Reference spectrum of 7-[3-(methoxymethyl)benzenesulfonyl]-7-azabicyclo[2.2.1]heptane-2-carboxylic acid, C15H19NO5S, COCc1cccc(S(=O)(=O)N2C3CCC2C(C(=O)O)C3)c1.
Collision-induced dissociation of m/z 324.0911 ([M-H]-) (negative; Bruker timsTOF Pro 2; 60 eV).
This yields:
63.962:207 77.977:178 78.973:111 79.980:225 105.034:95 105.058:240 106.065:392 107.050:123 121.065:999 130.066:128 135.082:172 136.076:448 137.061:232 155.017:234 162.055:133 162.093:131 169.021:239 185.027:869 200.039:354 226.053:337
Ion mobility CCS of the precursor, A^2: 245.1
